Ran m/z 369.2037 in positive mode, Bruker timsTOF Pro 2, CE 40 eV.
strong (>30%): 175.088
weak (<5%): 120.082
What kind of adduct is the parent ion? [M+H]+. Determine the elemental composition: C19H24N6O2. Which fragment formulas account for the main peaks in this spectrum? 175.088 C10H11N2O+. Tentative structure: NC(=O)c1cc(C2CCCN(C(=O)c3ccc(N4CCCC4)nc3)C2)n[nH]1.
